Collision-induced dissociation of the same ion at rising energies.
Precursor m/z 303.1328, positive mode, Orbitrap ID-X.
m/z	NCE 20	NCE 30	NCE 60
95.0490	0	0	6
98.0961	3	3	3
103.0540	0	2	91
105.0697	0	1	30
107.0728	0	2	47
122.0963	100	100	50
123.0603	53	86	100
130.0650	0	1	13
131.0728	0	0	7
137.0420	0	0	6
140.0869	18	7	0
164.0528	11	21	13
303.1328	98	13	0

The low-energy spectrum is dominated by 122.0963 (C8H12N+), the high-energy spectrum by 123.0603 (C8H8F+).
Adduct:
[M+H]+
What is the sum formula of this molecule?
C17H19FN2S
Structure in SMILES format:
Cc1ccc(C)c(NC(=S)NCCc2ccc(F)cc2)c1
